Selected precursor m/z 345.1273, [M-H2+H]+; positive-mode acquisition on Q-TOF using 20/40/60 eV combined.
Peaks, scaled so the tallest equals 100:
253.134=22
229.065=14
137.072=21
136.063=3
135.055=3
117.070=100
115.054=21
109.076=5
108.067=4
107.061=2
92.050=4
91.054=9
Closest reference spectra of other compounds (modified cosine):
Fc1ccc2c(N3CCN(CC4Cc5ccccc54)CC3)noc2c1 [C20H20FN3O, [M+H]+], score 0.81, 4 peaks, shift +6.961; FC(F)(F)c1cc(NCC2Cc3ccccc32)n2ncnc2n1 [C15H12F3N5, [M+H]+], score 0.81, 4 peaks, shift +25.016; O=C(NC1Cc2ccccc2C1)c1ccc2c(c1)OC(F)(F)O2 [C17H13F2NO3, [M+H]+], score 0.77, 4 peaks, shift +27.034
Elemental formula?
C18H22N2O3S
Title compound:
N-{4-[(2,3-dihydro-1H-inden-1-yl)amino]-2-methoxyphenyl}ethane-1-sulfonamide
Best-matching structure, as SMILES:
CCS(=O)(=O)Nc1ccc(NC2CCc3ccccc32)cc1OC
